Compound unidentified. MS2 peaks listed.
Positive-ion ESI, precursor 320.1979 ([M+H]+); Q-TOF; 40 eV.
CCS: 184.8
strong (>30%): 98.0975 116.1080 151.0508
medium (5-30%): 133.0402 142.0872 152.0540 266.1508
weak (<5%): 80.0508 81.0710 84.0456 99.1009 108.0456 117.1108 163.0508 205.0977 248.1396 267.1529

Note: [M+H]+ assumed; M = 320.1979 - 1.0073 = 319.1906 Da.
Against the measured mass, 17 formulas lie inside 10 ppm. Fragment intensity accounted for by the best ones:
C10H25N9OS +1.1 ppm, 93%
C17H25N3O3 +3.2 ppm, 95%
C12H26ClN7O +5.9 ppm, 91%
C11H26N7O2P +6.5 ppm, 59%
C10H22FN9O2 +8.1 ppm, 59%
Equal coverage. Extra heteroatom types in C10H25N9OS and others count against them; C17H25N3O3 stands (+3.2 ppm, RDBE 7).
Sub-formulas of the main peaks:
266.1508 C13H20N3O3+, loss of C4H6
151.0508 C7H7N2O2+, loss of C10H19NO
142.0872 C7H12NO2+, loss of C10H14N2O
133.0402 C7H5N2O+, loss of C10H21NO2
116.1080 C6H14NO+, loss of C11H12N2O2
98.0975 C6H12N+, loss of C11H14N2O3
84.0456 C4H6NO+, loss of C13H20N2O2
81.0710 C6H9+, loss of C11H17N3O3
80.0508 C5H6N+, loss of C12H20N2O3
Structure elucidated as C(=O)(NCc1ccnc(OCC2CC2)c1)N1CC(C)OC(C)C1; its formula is C17H25N3O3.
